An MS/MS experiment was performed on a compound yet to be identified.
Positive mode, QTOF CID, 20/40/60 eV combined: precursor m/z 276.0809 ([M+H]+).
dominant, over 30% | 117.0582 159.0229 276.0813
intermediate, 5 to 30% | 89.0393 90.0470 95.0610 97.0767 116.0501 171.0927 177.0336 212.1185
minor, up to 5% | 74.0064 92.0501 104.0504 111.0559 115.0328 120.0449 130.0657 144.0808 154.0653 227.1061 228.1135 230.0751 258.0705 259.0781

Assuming [M+H]+, what neutral mass results? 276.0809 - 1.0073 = 275.0736 Da.
Even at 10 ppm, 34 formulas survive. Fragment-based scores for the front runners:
C10H14FN3O3S -1.3 ppm, 94%
C8H8F3N7O -2.3 ppm, 89%
C13H13N3O2S +2.8 ppm, 98%
C10H17N3O2S2 -9.4 ppm, 84%
Record: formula C13H13N3O2S; mass accuracy +2.8 ppm; RDBE 9; chosen by fragment support.
Subformula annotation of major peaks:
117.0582 C8H7N+, loss of C5H7N2O2S
116.0501 C8H6N+, loss of C5H8N2O2S
97.0767 C5H9N2+, loss of C8H5NO2S
95.0610 C5H7N2+, loss of C8H7NO2S
Structural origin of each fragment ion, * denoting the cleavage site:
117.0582 *Nc1cccc(C#C)c1
116.0501 *Nc1cccc(C#C)c1
97.0767 *c1cn(C)c(C)n1
95.0610 *c1cn(C)c(C)n1
Final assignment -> N-(3-ethynylphenyl)-1,2-dimethyl-1H-imidazole-4-sulfonamide, C13H13N3O2S, C#Cc1cccc(NS(=O)(=O)c2cn(C)c(C)n2)c1
